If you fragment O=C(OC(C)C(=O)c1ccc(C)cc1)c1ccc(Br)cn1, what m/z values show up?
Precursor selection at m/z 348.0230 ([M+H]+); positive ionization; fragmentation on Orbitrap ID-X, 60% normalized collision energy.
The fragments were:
79.0415 -- 0.06 | 96.0443 -- 0.06 | 112.0392 -- 0.04 | 119.0854 -- 0.04 | 123.0314 -- 0.02 | 157.9599 -- 0.16 | 173.9549 -- 0.09 | 201.9498 -- 1.00.
